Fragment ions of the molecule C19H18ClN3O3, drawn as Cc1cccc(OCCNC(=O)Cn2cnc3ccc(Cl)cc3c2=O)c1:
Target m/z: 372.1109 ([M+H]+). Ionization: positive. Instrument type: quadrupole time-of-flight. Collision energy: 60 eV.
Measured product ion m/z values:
#Mass	RelativeIntensity	label
193.017	0.163	C9H6ClN2O+
181.017	0.300	C8H6ClN2O+
166.006	0.288
163.990	0.391	C8H3ClNO+
163.006	1.000	C8H4ClN2+
135.995	0.122
CCS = 183.6
